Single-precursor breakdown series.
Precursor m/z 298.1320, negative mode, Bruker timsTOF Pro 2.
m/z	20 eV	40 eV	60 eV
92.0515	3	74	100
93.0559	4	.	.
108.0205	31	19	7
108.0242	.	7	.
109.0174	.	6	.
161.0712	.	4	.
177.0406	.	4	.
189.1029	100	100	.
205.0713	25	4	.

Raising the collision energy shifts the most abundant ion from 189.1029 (C11H13N2O-) to 92.0515 (C6H6N-).
1. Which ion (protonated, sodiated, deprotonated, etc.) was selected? [M-H]-
2. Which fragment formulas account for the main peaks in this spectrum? 205.0713 C9H9N4O2-, 189.1029 C11H13N2O-, 108.0205 C4H2N3O-, 92.0515 C6H6N-
3. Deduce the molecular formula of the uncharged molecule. C15H17N5O2
4. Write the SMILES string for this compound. O=C(Nc1cn[nH]c1)N1CCCC1C(=O)Nc1ccccc1
